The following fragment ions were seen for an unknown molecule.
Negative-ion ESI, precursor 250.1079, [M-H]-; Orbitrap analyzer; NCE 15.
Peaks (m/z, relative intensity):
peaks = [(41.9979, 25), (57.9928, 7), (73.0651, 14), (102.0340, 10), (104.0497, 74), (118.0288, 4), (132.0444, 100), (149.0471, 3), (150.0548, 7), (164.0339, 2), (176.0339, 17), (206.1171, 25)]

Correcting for [M-H]-, the parent compound comes out at 250.1079 + 1.0073 = 251.1152 Da.
Filtering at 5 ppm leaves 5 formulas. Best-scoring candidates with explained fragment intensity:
C8H18ClN5O2 +1.1 ppm, 23%
C11H19F2NOS -1.5 ppm, 20%
C7H18N5O3P +1.8 ppm, 61%
C13H17NO4 -2.3 ppm, 100%
C14H18FNS +3.1 ppm, 29%
C13H17NO4 is favoured by the fragmentation data (-2.3 ppm; RDBE 6).
Can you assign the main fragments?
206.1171 C12H16NO2-, loss of carbon dioxide (CO2)
176.0339 C9H6NO3-, loss of C4H10O
132.0444 C8H6NO-, loss of C5H10O3
104.0497 C7H6N-, loss of C6H10O4
41.9979 CNO-, loss of C12H16O3; cyanate
Best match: Boc-Phg-OH (C13H17NO4), SMILES CC(C)(C)OC(=O)NC(C(=O)O)c1ccccc1
Which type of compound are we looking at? Organic acids and derivatives / Carboxylic acids and derivatives
